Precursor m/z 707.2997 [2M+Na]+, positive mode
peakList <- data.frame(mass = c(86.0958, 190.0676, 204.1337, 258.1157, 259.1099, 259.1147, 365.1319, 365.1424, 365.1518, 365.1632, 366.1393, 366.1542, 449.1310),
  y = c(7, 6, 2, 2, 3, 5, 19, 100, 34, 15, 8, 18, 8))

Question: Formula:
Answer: C17H21F3N2O2
Question: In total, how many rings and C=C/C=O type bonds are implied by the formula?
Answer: 7
Question: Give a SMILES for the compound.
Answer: O=C(NC1CC1)C1CCCN1CCOc1ccc(C(F)(F)F)cc1
Question: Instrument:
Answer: Bruker timsTOF Pro 2
Question: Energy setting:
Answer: 60 eV
Question: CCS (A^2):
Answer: 250.7
